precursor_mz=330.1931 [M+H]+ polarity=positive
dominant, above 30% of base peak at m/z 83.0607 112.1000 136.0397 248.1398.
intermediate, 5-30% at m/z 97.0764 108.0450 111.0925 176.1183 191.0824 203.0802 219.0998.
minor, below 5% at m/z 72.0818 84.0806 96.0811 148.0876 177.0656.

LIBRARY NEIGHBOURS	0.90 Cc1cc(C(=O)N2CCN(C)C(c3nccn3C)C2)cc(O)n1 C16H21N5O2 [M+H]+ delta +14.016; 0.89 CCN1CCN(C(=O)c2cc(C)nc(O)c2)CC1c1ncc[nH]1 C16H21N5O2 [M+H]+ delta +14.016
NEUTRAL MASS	329.1852
CANDIDATE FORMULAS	C17H23N5O2 (+2.0 ppm), C17H31NOS2 (+3.4 ppm), C16H28ClN3O2 (-3.6 ppm); 26 CHNOPSFCl formulas within 10 ppm
FORMULA	C17H23N5O2
FRAGMENTS	248.1398 C13H18N3O2+; 136.0397 C7H6NO2+; 112.1000 C6H12N2+; 108.0450 C6H6NO+; 83.0607 C4H7N2+
SMILES	CCN1CCN(C(=O)c2cc(C)nc(O)c2)CC1c1nccn1C
NAME	4-[4-ethyl-3-(1-methyl-1H-imidazol-2-yl)piperazine-1-carbonyl]-6-methylpyridin-2-ol
INSTRUMENT	Bruker timsTOF Pro 2
COLLISION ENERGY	40 eV
CCS	179.2
